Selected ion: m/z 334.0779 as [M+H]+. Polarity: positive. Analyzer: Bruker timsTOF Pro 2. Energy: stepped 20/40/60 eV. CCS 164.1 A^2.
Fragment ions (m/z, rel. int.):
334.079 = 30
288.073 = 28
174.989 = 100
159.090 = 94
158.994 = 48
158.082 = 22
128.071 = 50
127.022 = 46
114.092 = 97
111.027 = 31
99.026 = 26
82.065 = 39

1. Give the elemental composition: C13H19NO5S2
2. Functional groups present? carboxylic acid, sulfonamide, morpholine, thiophene
3. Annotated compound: 4-[(3,5-dimethylthiophen-2-yl)sulfonyl]-6,6-dimethylmorpholine-3-carboxylic acid
4. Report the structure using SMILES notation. Cc1cc(C)c(S(=O)(=O)N2CC(C)(C)OCC2C(=O)O)s1
